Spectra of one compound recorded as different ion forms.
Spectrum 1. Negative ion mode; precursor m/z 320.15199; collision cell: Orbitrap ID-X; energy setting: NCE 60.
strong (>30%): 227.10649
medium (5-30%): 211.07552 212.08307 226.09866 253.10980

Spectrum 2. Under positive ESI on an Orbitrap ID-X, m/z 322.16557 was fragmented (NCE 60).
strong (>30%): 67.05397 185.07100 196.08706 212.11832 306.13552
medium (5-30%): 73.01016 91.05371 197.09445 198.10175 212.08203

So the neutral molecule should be 321.1593 from 320.15199 as [M-H]-, 321.1583 from 322.16557 as [M+H]+.
{"formula": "C18H19N5O", "fragments": "from the [M-H]- precursor, 227.10649 C13H13N3O-, 226.09866 C13H12N3O-, 212.08307 C12H10N3O-, 211.07552 C12H9N3O-", "smiles": "Cc1ccc(Oc2ccc(Nc3cc(C(C)C)ncn3)cc2)nn1"}
